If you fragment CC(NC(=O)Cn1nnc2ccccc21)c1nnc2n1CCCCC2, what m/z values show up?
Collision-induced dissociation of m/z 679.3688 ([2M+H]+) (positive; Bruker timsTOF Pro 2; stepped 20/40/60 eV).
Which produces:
pk 138.103 3 (C7H12N3+) / pk 151.111 4 / pk 164.119 15 (C9H14N3+) / pk 221.140 5 (C11H17N4O+) / pk 241.145 2 / pk 312.182 5 / pk 340.189 100 (C17H22N7O+)
Ion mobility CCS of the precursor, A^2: 247.8
